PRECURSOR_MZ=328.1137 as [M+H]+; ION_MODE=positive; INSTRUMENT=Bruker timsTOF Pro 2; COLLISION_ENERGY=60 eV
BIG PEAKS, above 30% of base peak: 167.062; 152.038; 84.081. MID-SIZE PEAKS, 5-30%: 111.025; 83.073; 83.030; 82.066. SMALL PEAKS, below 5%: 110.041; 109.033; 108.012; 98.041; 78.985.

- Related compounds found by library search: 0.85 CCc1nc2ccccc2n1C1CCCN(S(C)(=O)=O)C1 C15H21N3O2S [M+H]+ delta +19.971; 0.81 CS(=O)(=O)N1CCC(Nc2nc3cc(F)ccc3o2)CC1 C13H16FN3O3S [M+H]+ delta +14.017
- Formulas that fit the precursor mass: C19H15F2NO2 (-2.0 ppm), C14H18FN3O3S (+3.5 ppm), C13H21Cl2F2N3 (-5.0 ppm), C8H19FN7O2PS (+6.6 ppm), C17H17N3O2S (+7.0 ppm); 58 CHNOPSFCl formulas within 10 ppm
- Neutral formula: C14H18FN3O3S
- Any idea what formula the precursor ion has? C14H19FN3O3S+
- How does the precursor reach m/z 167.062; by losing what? C6H11NO2S
- Substructure-indicative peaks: 84.081 = tetrahydropyridinium (piperidine type)
- Elucidated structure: CN(c1nc2c(F)cccc2o1)C1CCN(S(C)(=O)=O)CC1
- What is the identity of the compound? 4-fluoro-N-(1-methanesulfonylpiperidin-4-yl)-N-methyl-1,3-benzoxazol-2-amine
